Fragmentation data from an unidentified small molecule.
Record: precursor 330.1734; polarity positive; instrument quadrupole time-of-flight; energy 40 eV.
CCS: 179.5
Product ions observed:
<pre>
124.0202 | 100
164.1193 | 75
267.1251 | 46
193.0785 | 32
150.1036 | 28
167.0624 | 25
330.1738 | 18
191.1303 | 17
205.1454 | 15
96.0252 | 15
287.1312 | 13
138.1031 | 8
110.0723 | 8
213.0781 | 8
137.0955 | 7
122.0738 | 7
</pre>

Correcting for [M+H]+, the parent compound comes out at 330.1734 - 1.0073 = 329.1661 Da.
Q: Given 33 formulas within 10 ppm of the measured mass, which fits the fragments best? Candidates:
C14H21F2N5O2 -0.6 ppm, 100%
C15H25FN3O2P -2.2 ppm, 100%
C17H20FN5O +2.8 ppm, 100%
Fragment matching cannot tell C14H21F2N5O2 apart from C17H20FN5O; the correct formula is C17H20FN5O (+2.8 ppm, RDBE 10).
Breaking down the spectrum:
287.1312 C15H16FN4O+, loss of C2H5N
267.1251 C15H15N4O+, loss of C2H6FN
193.0785 C10H10FN2O+, loss of C7H11N3
167.0624 C8H8FN2O+, loss of C9H13N3
138.1031 C7H12N3+, loss of C10H9FN2O
124.0202 C6H3FNO+, loss of C11H18N4
96.0252 C5H3FN+, loss of C12H18N4O
For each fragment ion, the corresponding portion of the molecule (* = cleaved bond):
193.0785 *CCN(CC*)C(=O)c1ccncc1F
138.1031 *N(*)c1cc(C2(C)CC2)n[nH]1
124.0202 *C(=O)c1ccncc1F
96.0252 *c1ccncc1F
Annotation: CC1(c2cc(N3CCN(C(=O)c4ccncc4F)CC3)[nH]n2)CC1, C17H20FN5O
